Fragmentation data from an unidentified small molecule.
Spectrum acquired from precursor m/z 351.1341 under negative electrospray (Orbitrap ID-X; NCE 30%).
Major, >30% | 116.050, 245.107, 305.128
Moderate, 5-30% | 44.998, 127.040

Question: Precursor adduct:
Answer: [M+HCOO]-
Question: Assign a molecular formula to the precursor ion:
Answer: C20H19N2O4-
Question: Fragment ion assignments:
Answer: 305.128 C19H17N2O2-, 245.107 C17H13N2-, 116.050 C8H6N-
Question: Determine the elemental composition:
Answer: C19H18N2O2
Question: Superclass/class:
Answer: Indoles and derivatives / Indoles
Question: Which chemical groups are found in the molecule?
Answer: alcohol, benzene ring, indole
Question: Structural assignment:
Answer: c1cccc2[nH]cc(C(c3c[nH]c4ccccc34)C(O)CO)c12
Question: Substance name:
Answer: Fusarindole B
